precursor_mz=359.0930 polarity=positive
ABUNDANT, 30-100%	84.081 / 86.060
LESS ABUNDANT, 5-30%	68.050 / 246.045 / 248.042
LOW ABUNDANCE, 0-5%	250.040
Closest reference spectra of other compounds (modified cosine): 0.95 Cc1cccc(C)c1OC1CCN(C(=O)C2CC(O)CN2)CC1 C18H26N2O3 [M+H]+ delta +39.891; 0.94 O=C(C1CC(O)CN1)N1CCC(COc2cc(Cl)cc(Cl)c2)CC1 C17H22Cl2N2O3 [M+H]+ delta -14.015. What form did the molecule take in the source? [M+H]+. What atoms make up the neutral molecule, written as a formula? C16H20Cl2N2O3. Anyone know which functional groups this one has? amide; alcohol; secondary amine; benzene ring; piperidine; pyrrolidine; aryl chloride. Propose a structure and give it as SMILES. c1(Cl)cc(OC2CCCN(C(=O)C3CC(O)CN3)C2)ccc1Cl. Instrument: Bruker timsTOF Pro 2. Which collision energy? 40 eV. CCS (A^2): 174.0.
